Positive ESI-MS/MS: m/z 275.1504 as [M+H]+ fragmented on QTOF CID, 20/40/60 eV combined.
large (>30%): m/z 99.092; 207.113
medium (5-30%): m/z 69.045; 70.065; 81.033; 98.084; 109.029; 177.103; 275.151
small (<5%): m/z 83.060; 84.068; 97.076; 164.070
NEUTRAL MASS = 274.1430
FORMULA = C14H18N4O2
RDBE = 8
SMILES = CN1CCN(C(=O)Cc2ccoc2)CC1c1ncc[nH]1
NAME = 2-(furan-3-yl)-1-[3-(1H-imidazol-2-yl)-4-methylpiperazin-1-yl]ethan-1-one
